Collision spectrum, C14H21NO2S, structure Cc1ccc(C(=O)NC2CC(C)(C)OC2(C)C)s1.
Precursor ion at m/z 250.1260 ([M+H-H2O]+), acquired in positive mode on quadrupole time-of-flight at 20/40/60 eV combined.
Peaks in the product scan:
strong (>30%): 125.006 [C6H5OS+]
medium (5-30%): 250.125 [C14H20NOS+] 109.102 [C8H13+] 97.011 [C5H5S+] 194.064 [C10H12NOS+]
weak (<5%): 142.032 [C6H8NOS+]
